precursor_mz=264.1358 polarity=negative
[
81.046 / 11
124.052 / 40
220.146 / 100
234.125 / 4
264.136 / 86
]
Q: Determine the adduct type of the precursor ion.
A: [M-H]-
Q: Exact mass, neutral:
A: 265.1426
Q: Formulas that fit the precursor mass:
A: C13H19N3O3 (+1.6 ppm), C10H20FN3O4 (-2.7 ppm), C11H24NO4P (-4.6 ppm), C12H24ClNO3 (-5.3 ppm); 10 CHNOPSFCl formulas within 10 ppm
Q: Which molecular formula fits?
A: C13H19N3O3
Q: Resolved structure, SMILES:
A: Cc1cc(C(=O)N2CCC(C(=O)O)(C(C)C)C2)n[nH]1
Q: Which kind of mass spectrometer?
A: Bruker timsTOF Pro 2
Q: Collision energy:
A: stepped 20/40/60 eV
Q: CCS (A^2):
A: 162.0
